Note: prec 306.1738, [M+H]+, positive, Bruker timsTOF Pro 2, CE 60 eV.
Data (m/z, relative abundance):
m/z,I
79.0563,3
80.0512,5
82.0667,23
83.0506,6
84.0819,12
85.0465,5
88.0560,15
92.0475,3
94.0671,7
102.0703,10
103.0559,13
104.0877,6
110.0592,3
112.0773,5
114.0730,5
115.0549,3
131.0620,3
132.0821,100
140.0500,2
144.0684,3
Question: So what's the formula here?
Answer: C15H20FN5O
Question: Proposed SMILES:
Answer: Cc1cccc(C)c1-n1nnnc1CN1CC(F)CC1CO
